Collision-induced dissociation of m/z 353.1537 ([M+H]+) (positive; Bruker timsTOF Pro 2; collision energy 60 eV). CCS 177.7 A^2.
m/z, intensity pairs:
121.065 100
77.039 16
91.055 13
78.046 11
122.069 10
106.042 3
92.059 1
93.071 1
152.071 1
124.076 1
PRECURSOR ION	C17H25N2O4S+
FRAGMENTS	121.065 C8H9O+; 106.042 C7H6O+; 91.055 C7H7+; 78.046 C6H6+; 77.039 C6H5+
FORMULA	C17H24N2O4S
GROUPS	amide, lactam, methoxy, benzene ring
NAME	N-(1-methanesulfinylpropan-2-yl)-1-[(4-methoxyphenyl)methyl]-5-oxopyrrolidine-3-carboxamide
SMILES	COc1ccc(CN2CC(C(=O)NC(C)CS(C)=O)CC2=O)cc1
